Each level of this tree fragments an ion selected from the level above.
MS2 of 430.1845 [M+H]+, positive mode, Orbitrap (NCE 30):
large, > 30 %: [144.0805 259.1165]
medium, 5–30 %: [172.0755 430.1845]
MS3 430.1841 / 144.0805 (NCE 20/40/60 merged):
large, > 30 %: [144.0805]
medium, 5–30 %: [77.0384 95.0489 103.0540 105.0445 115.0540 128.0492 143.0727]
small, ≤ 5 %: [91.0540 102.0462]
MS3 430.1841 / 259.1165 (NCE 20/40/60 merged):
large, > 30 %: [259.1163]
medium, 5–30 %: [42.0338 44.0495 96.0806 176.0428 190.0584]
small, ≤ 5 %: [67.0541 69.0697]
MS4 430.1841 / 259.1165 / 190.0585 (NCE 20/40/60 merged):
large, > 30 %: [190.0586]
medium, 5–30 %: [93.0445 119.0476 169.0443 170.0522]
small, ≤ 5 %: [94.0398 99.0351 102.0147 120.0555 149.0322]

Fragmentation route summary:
C22H23F3N5O+, minus C12H13F3N4O gives C10H10N+
C22H23F3N5O+, minus C11H9NO gives C11H14F3N4+, minus C4H7N gives C7H7F3N3+
Question: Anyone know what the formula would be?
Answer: C22H22F3N5O
Question: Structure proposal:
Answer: Cn1cc(CC(=O)N2CC3CN(c4nccc(C(F)(F)F)n4)CC3C2)c2ccccc21
